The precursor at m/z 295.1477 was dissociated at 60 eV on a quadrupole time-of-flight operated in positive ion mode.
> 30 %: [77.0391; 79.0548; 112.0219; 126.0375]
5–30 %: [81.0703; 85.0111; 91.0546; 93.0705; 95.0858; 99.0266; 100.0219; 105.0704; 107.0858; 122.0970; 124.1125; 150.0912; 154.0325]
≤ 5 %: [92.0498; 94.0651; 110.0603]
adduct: [M+H]+
precursor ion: C15H23N2O2S+
formula: C15H22N2O2S
smiles: c1(C)ncsc1CCC(=O)N1CCC(O)C12CCCC2
name: 1-{4-hydroxy-1-azaspiro[4.4]nonan-1-yl}-3-(4-methyl-1,3-thiazol-5-yl)propan-1-one
